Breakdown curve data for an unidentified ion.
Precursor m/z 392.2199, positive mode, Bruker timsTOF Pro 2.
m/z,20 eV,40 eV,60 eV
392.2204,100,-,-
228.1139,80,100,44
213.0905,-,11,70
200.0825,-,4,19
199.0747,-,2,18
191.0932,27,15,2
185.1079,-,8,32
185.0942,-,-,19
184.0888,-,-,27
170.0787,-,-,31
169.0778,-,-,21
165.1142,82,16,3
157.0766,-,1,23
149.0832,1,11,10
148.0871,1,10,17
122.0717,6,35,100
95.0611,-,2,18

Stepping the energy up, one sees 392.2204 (C21H26N7O+) lose its lead to 122.0717 (C6H8N3+).
Identify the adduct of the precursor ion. [M+H]+. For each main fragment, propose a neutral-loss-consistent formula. 228.1139 C13H14N3O+; 200.0825 C11H10N3O+; 191.0932 C9H11N4O+; 185.1079 C12H13N2+; 184.0888 C11H10N3+; 169.0778 C11H9N2+; 165.1142 C8H13N4+; 157.0766 C10H9N2+. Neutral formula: C21H25N7O. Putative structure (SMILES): CCc1c(NC(=O)N2CCN(c3cnccn3)CC2)cnn1-c1cccc(C)c1.
